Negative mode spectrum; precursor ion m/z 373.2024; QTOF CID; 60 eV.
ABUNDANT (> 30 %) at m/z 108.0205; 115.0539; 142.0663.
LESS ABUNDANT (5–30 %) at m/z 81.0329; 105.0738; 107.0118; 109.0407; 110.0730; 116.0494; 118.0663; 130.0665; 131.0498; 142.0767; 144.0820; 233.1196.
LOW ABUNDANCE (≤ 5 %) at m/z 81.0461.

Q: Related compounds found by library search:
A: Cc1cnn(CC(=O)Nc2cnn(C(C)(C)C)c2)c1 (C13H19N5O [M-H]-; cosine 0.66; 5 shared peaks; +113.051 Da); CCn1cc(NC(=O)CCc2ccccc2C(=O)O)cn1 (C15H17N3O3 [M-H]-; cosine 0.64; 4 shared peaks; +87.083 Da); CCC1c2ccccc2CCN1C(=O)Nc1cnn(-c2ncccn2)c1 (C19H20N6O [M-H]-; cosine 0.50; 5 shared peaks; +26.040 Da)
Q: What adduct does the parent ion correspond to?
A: [M-H]-
Q: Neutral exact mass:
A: 374.2107
Q: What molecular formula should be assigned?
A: C23H26N4O
Q: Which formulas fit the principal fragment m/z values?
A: 144.0820 C10H10N-, 142.0663 C10H8N-, 115.0539 C9H7-, 108.0205 C4H2N3O-, 107.0118 C4HN3O-
Q: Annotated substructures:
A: urea; benzene ring; pyrazole
Q: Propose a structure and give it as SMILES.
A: CCn1cc(NC(=O)N(Cc2ccc(C)cc2)C2CCc3ccccc32)cn1
